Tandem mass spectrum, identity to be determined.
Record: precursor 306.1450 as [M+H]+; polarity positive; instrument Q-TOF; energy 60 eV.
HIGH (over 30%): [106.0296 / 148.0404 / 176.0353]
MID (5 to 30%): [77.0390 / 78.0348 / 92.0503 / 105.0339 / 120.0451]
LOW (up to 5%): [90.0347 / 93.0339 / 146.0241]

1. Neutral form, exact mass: 305.1376
2. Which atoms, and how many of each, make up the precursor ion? C15H20N3O4+
3. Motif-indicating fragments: 105.0339 = benzoyl; 77.0390 = phenyl
4. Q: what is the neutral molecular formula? C15H19N3O4
5. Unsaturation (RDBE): 8
6. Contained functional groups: amide; lactam; benzene ring
7. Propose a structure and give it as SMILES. CC(C)(C)NC(=O)CNC(=O)c1ccc2c(c1)NC(=O)CO2
